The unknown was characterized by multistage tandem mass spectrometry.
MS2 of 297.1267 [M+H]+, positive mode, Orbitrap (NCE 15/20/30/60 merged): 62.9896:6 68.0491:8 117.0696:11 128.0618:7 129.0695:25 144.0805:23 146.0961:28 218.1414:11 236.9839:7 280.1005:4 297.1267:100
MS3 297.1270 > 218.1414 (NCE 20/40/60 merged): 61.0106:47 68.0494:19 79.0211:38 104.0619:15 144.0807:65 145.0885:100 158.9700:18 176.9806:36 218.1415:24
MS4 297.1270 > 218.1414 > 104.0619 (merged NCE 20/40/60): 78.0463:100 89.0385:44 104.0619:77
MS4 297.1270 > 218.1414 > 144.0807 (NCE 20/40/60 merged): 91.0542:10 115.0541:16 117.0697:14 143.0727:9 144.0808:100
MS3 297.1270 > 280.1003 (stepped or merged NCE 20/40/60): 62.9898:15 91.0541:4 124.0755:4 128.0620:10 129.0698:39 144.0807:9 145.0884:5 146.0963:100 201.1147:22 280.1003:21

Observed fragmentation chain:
C14H21N2O3S+ -(CH3O2S)-> C13H18N2O+ -(C5H10N2O)-> C8H8+
C14H21N2O3S+ -(CH3O2S)-> C13H18N2O+ -(C3H8NO)-> C10H10N+
C14H21N2O3S+ -(H3N)-> C14H18NO3S+
Formula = C14H20N2O3S
Smiles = CC(C(=O)N1CC(N)C(c2ccccc2)C1)S(C)(=O)=O
